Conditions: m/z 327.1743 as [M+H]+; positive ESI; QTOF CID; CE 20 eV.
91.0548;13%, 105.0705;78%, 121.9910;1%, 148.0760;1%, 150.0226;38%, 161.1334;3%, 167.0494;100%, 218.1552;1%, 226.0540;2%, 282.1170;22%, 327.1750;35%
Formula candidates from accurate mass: C16H26N2O3S (+1.9 ppm), C18H24F2O3 (-7.1 ppm), C13H30N2O3S2 (-8.5 ppm); 38 CHNOPSFCl formulas within 10 ppm. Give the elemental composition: C16H26N2O3S. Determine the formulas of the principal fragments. 282.1170 C14H20NO3S+; 150.0226 C4H8NO3S+; 105.0705 C8H9+; 91.0548 C7H7+. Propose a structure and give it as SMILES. O=S(=O)(CC(=O)NC(Cc1ccccc1)C(C)(C)C)N(C)C.
